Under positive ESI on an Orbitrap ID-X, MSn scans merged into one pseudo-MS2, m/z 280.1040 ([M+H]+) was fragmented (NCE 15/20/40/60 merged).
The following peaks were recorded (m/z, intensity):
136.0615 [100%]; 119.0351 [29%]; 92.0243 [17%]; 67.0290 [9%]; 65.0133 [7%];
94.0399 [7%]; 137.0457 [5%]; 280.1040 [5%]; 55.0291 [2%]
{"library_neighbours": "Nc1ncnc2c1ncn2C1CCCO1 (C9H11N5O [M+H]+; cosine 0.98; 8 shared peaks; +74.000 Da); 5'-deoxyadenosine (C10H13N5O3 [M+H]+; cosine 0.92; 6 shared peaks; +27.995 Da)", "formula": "C11H13N5O4", "diagnostic_ions": "136.0615 = protonated adenine", "class": "Imidazopyrimidines", "smiles": "C=C1OC(CO)(n2cnc3c(N)ncnc32)C(O)C1O", "name": "decoyinine", "reported_from": "Streptomyces angustmyceticus"}
